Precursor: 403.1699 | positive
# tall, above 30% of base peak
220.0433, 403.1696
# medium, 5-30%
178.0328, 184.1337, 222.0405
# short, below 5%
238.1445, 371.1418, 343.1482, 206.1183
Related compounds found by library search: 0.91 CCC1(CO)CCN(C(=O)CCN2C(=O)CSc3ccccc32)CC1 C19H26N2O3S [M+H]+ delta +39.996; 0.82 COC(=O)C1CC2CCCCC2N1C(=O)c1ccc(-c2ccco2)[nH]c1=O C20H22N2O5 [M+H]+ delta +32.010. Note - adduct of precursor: [M+H]+. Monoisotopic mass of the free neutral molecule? 402.1613. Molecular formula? C21H26N2O4S. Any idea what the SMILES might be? COC(=O)C1CC2CCCCC2N1C(=O)CCN1C(=O)CSc2ccccc21. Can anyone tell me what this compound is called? methyl 1-[3-(3-oxo-3,4-dihydro-2H-1,4-benzothiazin-4-yl)propanoyl]-octahydro-1H-indole-2-carboxylate. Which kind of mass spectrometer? Bruker timsTOF Pro 2. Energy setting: 20 eV. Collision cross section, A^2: 196.1.
